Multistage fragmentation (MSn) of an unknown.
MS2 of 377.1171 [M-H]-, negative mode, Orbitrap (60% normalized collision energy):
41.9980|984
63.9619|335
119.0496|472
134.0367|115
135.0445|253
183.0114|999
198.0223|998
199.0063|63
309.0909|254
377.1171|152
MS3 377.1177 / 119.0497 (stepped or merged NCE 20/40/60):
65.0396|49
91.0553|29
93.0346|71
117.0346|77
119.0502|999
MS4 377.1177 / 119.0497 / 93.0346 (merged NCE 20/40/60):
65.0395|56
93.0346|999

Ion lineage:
C18H21N2O5S-, minus C10H14N2O4S gives C8H7O-, minus C2H2 gives C6H5O-
FORMULA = C18H22N2O5S
SMILES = O=C(NS(=O)(=O)c1ccc2c(c1)CCO2)C1CCN(C(=O)C2CC2)CC1
